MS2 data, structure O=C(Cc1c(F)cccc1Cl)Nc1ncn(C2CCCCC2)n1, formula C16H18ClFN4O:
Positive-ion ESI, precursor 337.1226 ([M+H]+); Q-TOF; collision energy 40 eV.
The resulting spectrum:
83.0861=0.02 | 85.0516=1.00 | 143.0063=0.55 | 210.0235=0.03 | 237.0345=0.45
255.0451=0.52
